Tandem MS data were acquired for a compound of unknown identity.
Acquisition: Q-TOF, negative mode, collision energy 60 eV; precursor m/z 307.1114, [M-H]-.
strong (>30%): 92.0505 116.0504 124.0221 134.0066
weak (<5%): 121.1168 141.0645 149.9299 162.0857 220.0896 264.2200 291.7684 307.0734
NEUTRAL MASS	308.1195
PRECURSOR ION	C15H19N2O3S-
FRAGMENTS	134.0066 C7H4NS-, 124.0221 C6H6NS-, 116.0504 C8H6N-
FORMULA	C15H20N2O3S
RDBE	7
GROUPS	carboxylic acid, amide, secondary amine, thioether, benzene ring
SMILES	O=C(O)C(CCC)NCC(=O)N1CCSc2ccccc21
